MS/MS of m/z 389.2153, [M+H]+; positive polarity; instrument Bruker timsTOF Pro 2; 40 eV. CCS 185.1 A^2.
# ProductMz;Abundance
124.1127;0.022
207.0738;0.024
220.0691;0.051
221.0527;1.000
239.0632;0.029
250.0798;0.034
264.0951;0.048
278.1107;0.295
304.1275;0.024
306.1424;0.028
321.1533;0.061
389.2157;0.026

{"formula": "C21H26F2N4O", "fragments": "321.1533 C16H19F2N4O+; 278.1107 C14H14F2N3O+; 264.0951 C13H12F2N3O+; 221.0527 C11H7F2N2O+; 220.0691 C11H8F2N3+", "smiles": "Cc1cc(C(=O)N2CCCN(C3CCCC3)CC2)nn1-c1ccc(F)cc1F"}
